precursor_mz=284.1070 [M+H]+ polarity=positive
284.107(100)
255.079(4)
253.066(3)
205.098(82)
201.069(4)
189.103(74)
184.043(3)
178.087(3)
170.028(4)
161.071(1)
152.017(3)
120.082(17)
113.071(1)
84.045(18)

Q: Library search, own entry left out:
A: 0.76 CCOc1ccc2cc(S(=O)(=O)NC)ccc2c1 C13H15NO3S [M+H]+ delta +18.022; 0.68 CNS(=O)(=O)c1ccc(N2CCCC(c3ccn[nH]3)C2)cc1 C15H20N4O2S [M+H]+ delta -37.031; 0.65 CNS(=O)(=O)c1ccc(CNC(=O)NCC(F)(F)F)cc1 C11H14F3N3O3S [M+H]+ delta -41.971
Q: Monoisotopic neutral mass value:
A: 283.0991
Q: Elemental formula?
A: C12H17N3O3S
Q: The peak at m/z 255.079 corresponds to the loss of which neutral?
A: CH3N
Q: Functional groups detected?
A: sulfonamide; urea; benzene ring
Q: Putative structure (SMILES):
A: CNS(=O)(=O)c1ccc(CNC(=O)N2CCC2)cc1
Q: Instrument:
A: Bruker timsTOF Pro 2
Q: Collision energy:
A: 20 eV
Q: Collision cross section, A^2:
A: 170.2
